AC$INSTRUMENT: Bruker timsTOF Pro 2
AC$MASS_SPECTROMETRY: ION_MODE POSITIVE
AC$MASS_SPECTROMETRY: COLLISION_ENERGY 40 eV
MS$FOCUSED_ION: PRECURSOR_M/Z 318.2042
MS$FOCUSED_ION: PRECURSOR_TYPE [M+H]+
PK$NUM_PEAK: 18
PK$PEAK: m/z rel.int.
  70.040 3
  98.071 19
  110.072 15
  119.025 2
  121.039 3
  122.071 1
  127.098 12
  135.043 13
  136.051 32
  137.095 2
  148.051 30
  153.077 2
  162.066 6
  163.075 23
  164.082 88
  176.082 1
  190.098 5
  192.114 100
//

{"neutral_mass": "317.1964", "formula": "C15H23N7O", "precursor_ion": "C15H24N7O+", "rdbe": "8", "smiles": "CCN(CC)c1ccc(NC(=O)NCc2nncn2CC)cn1"}
